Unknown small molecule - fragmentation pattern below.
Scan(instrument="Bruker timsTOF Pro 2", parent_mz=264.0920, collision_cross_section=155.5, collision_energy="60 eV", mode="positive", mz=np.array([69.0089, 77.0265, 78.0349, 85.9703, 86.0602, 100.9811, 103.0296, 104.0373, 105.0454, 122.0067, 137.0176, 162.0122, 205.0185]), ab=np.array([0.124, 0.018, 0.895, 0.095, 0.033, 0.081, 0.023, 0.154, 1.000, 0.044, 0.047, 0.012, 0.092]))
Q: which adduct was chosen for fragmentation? [M+H]+. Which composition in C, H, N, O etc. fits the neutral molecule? C11H13N5OS. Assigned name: 3-ethyl-3-methyl-1-[5-(pyridin-2-yl)-1,3,4-thiadiazol-2-yl]urea. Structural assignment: O=C(Nc1nnc(-c2ccccn2)s1)N(C)CC.
